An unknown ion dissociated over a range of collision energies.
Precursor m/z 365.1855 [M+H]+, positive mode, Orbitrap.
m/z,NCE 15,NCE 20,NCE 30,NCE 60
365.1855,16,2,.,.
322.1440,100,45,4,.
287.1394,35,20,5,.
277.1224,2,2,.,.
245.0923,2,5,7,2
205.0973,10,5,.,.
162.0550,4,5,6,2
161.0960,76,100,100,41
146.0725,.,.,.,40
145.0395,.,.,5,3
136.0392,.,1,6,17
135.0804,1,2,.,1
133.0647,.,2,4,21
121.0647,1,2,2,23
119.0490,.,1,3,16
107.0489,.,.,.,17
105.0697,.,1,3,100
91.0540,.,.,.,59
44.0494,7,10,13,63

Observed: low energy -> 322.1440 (C20H20NO3+) base peak; high energy -> 105.0697 (C8H9+) base peak.
{"fragments": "322.1440 C20H20NO3+, 287.1394 C16H19N2O3+, 161.0960 C11H13O+, 146.0725 C10H10O+, 133.0647 C9H9O+, 121.0647 C8H9O+, 119.0490 C8H7O+, 107.0489 C7H7O+", "formula": "C22H24N2O3", "smiles": "COc1ccccc1C1(CNC(=O)C2CN(C)C(=O)c3ccccc32)CC1"}
